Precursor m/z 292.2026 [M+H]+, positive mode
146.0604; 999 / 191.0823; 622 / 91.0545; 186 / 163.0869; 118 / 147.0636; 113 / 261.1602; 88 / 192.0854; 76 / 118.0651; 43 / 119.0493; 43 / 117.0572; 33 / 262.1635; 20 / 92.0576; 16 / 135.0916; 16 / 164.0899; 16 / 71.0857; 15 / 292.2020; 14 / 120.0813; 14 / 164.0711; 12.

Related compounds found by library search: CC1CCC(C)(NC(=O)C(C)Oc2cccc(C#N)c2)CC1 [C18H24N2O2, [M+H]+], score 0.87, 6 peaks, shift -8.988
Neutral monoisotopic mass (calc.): 291.1947
Elemental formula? C16H25N3O2
Note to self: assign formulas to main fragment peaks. 261.1602 C15H21N2O2+, 191.0823 C10H11N2O2+, 163.0869 C9H11N2O+, 146.0604 C9H8NO+, 119.0493 C8H7O+, 118.0651 C8H8N+, 117.0572 C8H7N+, 91.0545 C7H7+
Detected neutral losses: CH5N (methylamine) to 261.1602
Canonical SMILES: CCC(C)(C)NC(=O)CNc1cccc(C)c1C(=O)NC
MS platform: Bruker timsTOF Pro 2
Collision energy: 20/40/60 eV combined
Collision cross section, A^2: 173.0
